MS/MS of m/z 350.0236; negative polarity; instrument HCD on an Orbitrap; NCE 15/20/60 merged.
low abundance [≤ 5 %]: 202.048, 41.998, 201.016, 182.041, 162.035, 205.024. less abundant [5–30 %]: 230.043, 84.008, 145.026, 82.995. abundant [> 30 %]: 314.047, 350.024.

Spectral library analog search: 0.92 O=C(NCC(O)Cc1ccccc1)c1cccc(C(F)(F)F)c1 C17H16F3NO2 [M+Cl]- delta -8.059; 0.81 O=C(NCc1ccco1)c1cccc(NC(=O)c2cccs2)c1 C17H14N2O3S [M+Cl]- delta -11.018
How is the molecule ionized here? [M+Cl]-
Neutral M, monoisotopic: 315.0541
Which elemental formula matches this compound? C14H12F3NO2S
Label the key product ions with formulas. 314.047 C14H11F3NO2S-, 84.008 C3H2NO2-, 41.998 CNO-
What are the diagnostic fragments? 41.998 = cyanate
Molecular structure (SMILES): O=C(NCC(O)c1cccs1)c1cccc(C(F)(F)F)c1
